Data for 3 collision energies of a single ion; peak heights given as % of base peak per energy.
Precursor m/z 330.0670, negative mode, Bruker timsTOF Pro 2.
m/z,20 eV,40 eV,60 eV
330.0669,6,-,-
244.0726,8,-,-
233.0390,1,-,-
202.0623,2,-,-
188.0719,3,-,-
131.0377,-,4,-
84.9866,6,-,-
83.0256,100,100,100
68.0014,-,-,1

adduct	[M-H]-
fragments	83.0256 C3H3N2O-
formula	C14H13N5O3S
smiles	N(C(=O)c1cnns1)C(c1noc(C)n1)c1ccccc1OC
